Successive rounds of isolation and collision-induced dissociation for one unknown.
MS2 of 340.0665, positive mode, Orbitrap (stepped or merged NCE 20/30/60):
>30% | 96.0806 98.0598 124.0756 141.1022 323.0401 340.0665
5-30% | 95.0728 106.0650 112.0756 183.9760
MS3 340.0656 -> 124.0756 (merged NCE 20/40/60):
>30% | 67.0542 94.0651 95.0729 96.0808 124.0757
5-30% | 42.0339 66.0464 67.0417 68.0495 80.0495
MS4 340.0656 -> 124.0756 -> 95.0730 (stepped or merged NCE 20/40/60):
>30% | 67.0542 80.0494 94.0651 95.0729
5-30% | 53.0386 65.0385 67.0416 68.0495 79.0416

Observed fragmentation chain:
C14H19BrN3O2+ -(C7H9BrN2O)-> C7H10NO+ -(CHO)-> C6H9N+
{"adduct": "[M+H]+", "formula": "C14H18BrN3O2", "smiles": "NC(=O)C1CCN(CC(=O)Nc2ccc(Br)cc2)CC1"}
